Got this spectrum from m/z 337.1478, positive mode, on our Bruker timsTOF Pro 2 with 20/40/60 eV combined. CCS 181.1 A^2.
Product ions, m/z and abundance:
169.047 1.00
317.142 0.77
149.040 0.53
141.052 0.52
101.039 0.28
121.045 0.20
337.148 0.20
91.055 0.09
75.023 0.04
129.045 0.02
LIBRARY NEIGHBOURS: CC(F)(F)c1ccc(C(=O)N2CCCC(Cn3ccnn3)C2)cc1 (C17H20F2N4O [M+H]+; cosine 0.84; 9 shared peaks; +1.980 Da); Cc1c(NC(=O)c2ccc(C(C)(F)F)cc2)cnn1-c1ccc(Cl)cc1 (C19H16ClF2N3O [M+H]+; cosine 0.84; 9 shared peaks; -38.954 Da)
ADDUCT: [M+H]+
NEUTRAL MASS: 336.1398
CANDIDATE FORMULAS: C13H19F3N4O3 (-1.2 ppm), C16H18F2N4O2 (+2.2 ppm), C18H24O4S (+3.0 ppm), C8H23ClF2N8S (-5.3 ppm), C9H23F2N4O5P (+9.3 ppm); 55 CHNOPSFCl formulas within 10 ppm
FORMULA: C16H18F2N4O2
FRAGMENTS: 317.142 C16H18FN4O2+, 169.047 C9H7F2O+, 141.052 C8H7F2+, 121.045 C8H6F+, 101.039 C8H5+
SMILES: CC(F)(F)c1ccc(C(=O)N2CCCC(c3nc(=O)[nH][nH]3)C2)cc1
